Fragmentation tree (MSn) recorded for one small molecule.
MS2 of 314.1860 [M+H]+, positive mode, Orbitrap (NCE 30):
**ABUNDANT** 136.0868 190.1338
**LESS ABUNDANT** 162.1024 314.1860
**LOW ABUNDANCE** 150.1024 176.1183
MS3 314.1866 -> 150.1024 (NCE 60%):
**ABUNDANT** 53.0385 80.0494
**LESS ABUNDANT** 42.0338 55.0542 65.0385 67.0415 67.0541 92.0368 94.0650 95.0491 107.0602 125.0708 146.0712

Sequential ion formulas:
C18H24N3O2+ -(C10H12O2)-> C8H12N3+
Question: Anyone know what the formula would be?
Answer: C18H23N3O2
Question: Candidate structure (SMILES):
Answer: c1cc(OC2CCN(c3ncc(C)c(C)n3)CC2)ccc1OC
